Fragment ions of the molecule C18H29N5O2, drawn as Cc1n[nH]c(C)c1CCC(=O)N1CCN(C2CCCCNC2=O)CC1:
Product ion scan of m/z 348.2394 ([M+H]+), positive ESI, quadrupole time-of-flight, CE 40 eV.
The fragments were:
(84.082; 1.00) C5H10N+ | (86.097; 0.05) C5H12N+ | (87.092; 0.25) C4H11N2+ | (109.077; 0.52) C6H9N2+ | (112.076; 0.09) C6H10NO+
(169.158; 0.09) | (198.160; 0.33) C10H20N3O+ | (237.172; 0.12) C12H21N4O+
CCS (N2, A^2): 179.8
